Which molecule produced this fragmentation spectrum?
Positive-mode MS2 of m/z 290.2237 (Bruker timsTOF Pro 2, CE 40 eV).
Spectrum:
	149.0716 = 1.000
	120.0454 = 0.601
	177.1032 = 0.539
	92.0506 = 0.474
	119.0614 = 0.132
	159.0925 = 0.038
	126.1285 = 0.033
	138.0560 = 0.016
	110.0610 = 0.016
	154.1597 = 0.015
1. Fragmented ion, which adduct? [M+H]+
2. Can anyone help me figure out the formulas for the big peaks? 177.1032 C10H13N2O+, 159.0925 C10H11N2+, 149.0716 C8H9N2O+, 126.1285 C8H16N+, 120.0454 C7H6NO+, 119.0614 C7H7N2+, 92.0506 C6H6N+
3. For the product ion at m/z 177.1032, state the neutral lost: C7H15N
4. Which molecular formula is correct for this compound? C17H27N3O
5. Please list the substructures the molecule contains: amide, tertiary amine, pyridine, piperidine
6. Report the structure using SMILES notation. Cc1cccc(C(=O)NCCCN2CC(C)CC(C)C2)n1
